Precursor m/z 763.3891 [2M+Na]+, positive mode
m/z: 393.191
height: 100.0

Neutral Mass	370.2005
Formula	C20H26N4O3
Smiles	Cn1cc(NC(=O)N2CCOC3(CCOCC3)CC2)c(-c2ccccc2)n1
Instrument	Bruker timsTOF Pro 2
Collision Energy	40 eV
Ccs	270.9
